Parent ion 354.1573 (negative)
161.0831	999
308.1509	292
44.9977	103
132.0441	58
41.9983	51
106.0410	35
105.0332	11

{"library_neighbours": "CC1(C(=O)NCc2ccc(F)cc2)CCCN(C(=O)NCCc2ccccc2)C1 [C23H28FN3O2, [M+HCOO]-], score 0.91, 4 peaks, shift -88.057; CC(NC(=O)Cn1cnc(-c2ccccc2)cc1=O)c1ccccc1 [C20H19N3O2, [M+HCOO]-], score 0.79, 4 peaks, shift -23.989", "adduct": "[M+HCOO]-", "candidate_formulas": "C17H19N5O (+0.4 ppm), C9H20F5N5O (+1.0 ppm), C14H20FN5O2 (-3.3 ppm), C12H19F4N5 (+4.7 ppm); 11 CHNOPSFCl formulas within 5 ppm", "formula": "C17H19N5O", "fragments": "308.1509 C17H18N5O-; 161.0831 C8H9N4-; 132.0441 C6H4N4-; 41.9983 CNO-", "smiles": "CCc1nc2c(NC(=O)NCCc3ccccc3)cccn2n1", "name": "3-{2-ETHYL-[1,2,4]TRIAZOLO[1,5-A]PYRIDIN-8-YL}-1-(2-PHENYLETHYL)UREA", "instrument": "Orbitrap ID-X, MSn scans merged into one pseudo-MS2", "collision_energy": "NCE 15/20/40/60 merged"}
